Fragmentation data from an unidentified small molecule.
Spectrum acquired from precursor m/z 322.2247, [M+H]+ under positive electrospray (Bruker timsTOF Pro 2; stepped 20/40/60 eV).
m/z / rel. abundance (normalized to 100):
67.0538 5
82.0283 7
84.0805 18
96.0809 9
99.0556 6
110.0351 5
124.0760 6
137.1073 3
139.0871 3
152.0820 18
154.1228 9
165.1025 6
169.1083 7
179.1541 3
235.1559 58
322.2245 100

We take [M+H]+, so the intact neutral weighs 322.2247 - 1.0073 = 321.2174 Da.
Mass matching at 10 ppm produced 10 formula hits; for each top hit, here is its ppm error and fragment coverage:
C14H32N3O3P -2.2 ppm, 68%
C16H27N5O2 +3.0 ppm, 100%
C11H28ClN9 +5.6 ppm, 78%
C16H27N5O2 explains the most fragment signal, so it is taken as the formula (+3.0 ppm, 6 rings plus double bonds).
How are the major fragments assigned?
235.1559 C12H19N4O+, loss of C4H9NO
169.1083 C7H13N4O+, loss of C9H15NO
154.1228 C9H16NO+, loss of C7H12N4O
152.0820 C7H10N3O+, loss of C9H18N2O
96.0809 C6H10N+, loss of C10H18N4O2
84.0805 C5H10N+, loss of C11H18N4O2
82.0283 C4H4NO+, loss of C12H24N4O
Fragment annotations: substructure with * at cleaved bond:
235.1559 *C1CCCC1NC(=O)c1nnn(C(C)C)c1C
169.1083 *NC(=O)c1nnn(C(C)C)c1C
154.1228 *C1CCCC1N1CCC(O)C1
152.0820 *C(=O)c1nnn(C(C)C)c1C
Compound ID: N-[(1R,2S)-2-(3-hydroxypyrrolidin-1-yl)cyclopentyl]-5-methyl-1-(propan-2-yl)-1H-1,2,3-triazole-4-carboxamide; molecular formula C16H27N5O2; SMILES Cc1c(C(=O)NC2CCCC2N2CCC(O)C2)nnn1C(C)C
